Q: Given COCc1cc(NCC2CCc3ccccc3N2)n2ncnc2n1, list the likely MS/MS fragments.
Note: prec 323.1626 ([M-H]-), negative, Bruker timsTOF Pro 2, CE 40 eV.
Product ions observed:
intense [above 30% of base peak]	163.050, 163.063, 178.073
moderate [5-30%]	83.036, 136.040, 190.073
faint [below 5%]	132.044, 134.045, 323.162
